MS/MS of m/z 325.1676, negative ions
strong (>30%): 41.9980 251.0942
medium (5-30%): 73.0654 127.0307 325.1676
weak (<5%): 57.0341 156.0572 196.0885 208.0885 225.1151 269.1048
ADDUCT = [M-H]-
FORMULA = C15H23FN4O3
FRAGMENTS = 73.0654 C4H9O-, 57.0341 C3H5O-, 41.9980 CNO-
SMILES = Cc1nc(N(C)CC2CN(C(=O)OC(C)(C)C)C2)[nH]c(=O)c1F
INSTRUMENT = Orbitrap ID-X
COLLISION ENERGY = NCE 20
